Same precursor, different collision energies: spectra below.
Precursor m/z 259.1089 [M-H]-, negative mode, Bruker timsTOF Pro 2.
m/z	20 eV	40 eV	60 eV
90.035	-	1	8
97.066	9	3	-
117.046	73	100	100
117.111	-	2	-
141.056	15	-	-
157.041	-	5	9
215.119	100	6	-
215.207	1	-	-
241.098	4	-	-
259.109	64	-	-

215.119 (C13H15N2O-) is most intense at low collision energy but is overtaken by 117.046 (C7H5N2-) at high collision energy.
{"formula": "C14H16N2O3", "smiles": "CC(C)(CC(=O)O)CC(=O)Nc1cccc(C#N)c1"}
